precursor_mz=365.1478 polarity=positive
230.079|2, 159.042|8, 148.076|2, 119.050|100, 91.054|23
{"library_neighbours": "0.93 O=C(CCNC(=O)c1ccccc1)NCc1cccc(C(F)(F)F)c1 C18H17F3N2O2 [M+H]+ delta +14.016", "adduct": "[M+H]+", "formula": "C19H19F3N2O2", "fragments": "159.042 C8H6F3+, 119.050 C8H7O+, 91.054 C7H7+", "smiles": "Cc1cccc(C(=O)NCCC(=O)NCc2cccc(C(F)(F)F)c2)c1", "instrument": "Bruker timsTOF Pro 2", "collision_energy": "40 eV", "ccs": "190.2"}
